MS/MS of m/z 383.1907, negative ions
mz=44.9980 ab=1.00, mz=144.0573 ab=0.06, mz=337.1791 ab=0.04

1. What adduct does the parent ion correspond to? [M+HCOO]-
2. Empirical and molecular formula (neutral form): C14H25F3N4O2
3. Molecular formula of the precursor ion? C15H26F3N4O4-
4. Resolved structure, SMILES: CN1CCN(C)C(CNC(=O)N2CCC(O)(C(F)(F)F)CC2)C1
5. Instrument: Orbitrap ID-X
6. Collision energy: 20% (normalized)
